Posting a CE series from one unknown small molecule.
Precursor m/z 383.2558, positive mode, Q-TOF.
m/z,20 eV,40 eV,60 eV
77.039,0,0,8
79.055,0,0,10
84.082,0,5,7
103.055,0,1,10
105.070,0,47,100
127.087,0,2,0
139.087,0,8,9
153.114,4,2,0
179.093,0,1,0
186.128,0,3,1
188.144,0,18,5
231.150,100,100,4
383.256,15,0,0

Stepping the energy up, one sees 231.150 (C14H19N2O+) lose its lead to 105.070 (C8H9+).
Ion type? [M+H]+
Major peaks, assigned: 231.150 C14H19N2O+, 188.144 C13H18N+, 105.070 C8H9+
From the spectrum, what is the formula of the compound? C21H30N6O
Annotated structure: c1ccccc1CCN1CCC(NC(=O)N2CCCC(n3cncn3)C2)CC1
